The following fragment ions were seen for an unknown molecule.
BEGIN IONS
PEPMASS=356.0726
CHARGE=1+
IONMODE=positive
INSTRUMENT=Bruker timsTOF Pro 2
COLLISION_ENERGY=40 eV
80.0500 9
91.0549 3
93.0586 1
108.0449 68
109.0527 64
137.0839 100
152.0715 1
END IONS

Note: [M+H]+ assumed; M = 356.0726 - 1.0073 = 355.0653 Da.
At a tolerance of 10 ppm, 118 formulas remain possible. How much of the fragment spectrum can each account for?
C13H13N3O9 +0.4 ppm, 100%
C16H18ClNO4S +2.3 ppm, 100%
C19H15Cl2N3 +2.9 ppm, 100%
Equally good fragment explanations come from C16H18ClNO4S and C13H13N3O9. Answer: C16H18ClNO4S, with +2.3 ppm error and RDBE 8.
Peak-by-peak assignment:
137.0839 C8H11NO+, loss of C8H8ClO3S
109.0527 C6H7NO+, loss of C10H12ClO3S
108.0449 C6H6NO+, loss of C10H13ClO3S
80.0500 C5H6N+, loss of C11H13ClO4S
Fragmentation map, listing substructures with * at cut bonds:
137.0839 *Nc1ccccc1OCC
109.0527 *Nc1ccccc1O*
108.0449 *Nc1ccccc1O*
All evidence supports C16H18ClNO4S with the connectivity CCOc1ccccc1NS(=O)(=O)c1cc(Cl)ccc1OCC.
